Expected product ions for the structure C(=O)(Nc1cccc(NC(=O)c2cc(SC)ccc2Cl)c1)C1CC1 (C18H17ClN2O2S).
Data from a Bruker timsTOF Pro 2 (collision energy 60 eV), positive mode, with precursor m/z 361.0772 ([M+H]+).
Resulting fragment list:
strong (>30%): 121.011 122.019 156.988 184.983
medium (5-30%): 77.040 92.050 113.016 141.965
